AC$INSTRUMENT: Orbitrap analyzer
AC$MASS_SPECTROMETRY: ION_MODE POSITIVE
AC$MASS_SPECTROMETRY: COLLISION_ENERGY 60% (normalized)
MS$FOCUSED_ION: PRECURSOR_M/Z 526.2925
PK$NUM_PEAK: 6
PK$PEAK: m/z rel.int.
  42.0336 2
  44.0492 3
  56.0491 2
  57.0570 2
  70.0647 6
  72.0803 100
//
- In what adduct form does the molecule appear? [M+H]+
- Give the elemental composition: C30H35N7O2
- Major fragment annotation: 72.0803 C4H10N+, 70.0647 C4H8N+, 44.0492 C2H6N+
- Connectivity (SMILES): C=CC(=O)Nc1cc(Nc2nccc(-c3cn(C4CC4)c4ccccc34)n2)c(OC)cc1N(C)CCN(C)C
- Which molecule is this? Almonertinib
